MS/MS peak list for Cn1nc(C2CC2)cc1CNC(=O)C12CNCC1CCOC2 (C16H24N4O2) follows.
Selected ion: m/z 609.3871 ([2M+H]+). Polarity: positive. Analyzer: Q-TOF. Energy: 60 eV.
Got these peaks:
strong (>30%): 135.0925 [C8H11N2+] 154.0859 [C8H12NO2+]
medium (5-30%): 94.0661 [C6H8N+] 97.0637 [C6H9O+] 126.0924 [C7H12NO+] 183.1160
